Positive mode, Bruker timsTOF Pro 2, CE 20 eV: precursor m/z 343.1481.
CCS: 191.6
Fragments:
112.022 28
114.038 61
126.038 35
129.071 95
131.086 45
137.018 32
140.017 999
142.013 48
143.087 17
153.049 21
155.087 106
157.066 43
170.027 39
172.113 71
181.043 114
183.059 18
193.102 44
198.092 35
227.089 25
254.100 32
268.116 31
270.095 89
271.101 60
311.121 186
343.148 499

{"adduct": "[M+H]+", "neutral_mass": "342.1402", "neutral_losses": "CH4O (methanol) to 311.121", "formula": "C19H22N2O2S", "rdbe": "10", "smiles": "COCc1nc(C)c(C(=O)NCC2C3CCc4ccccc4C32)s1"}
